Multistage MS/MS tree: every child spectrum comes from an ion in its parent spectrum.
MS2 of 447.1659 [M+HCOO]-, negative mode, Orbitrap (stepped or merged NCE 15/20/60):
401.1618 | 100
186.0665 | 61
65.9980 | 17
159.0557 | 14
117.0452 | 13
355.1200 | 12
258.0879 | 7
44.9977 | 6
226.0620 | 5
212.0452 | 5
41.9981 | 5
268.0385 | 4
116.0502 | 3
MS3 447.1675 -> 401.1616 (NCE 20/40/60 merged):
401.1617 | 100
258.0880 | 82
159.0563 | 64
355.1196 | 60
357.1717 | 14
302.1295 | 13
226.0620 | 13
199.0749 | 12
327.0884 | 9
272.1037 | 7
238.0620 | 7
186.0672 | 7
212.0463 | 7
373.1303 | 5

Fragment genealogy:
C24H23N4O5- -(CH2O2)-> C23H21N4O3-
- From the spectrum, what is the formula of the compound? C23H22N4O3
- 2D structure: O(CC)C(=O)c1nn(-c2ccccc2)c(=O)cc1NCCc1c[nH]c2ccccc12
